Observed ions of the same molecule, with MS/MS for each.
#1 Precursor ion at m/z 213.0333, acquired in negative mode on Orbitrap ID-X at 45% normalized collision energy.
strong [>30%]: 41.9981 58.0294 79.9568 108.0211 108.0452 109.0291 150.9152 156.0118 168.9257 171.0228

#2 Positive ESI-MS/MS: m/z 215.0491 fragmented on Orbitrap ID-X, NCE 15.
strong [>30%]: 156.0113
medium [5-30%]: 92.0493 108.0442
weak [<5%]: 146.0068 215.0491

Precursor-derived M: 214.0406 from 213.0333 as [M-H]-, 214.0418 from 215.0491 as [M+H]+.
{"formula": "C8H10N2O3S", "fragments": "from the [M-H]- precursor, 171.0228 C6H7N2O2S-, 156.0118 C6H6NO2S-, 79.9568 O3S-, 58.0294 C2H4NO-, 41.9981 CNO-", "smiles": "CC(=O)NS(=O)(=O)c1ccc(N)cc1", "name": "sulfacetamide"}
